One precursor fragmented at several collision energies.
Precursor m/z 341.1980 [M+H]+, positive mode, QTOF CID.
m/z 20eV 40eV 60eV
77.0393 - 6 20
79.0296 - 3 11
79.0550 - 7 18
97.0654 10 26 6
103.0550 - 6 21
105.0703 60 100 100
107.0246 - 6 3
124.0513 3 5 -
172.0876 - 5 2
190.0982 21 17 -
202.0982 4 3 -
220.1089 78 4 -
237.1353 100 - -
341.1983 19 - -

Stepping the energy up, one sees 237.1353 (C11H17N4O2+) lose its lead to 105.0703 (C8H9+).
{"formula": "C19H24N4O2", "smiles": "CC(NC1(CNC(=O)c2cnccn2)CCOCC1)c1ccccc1"}
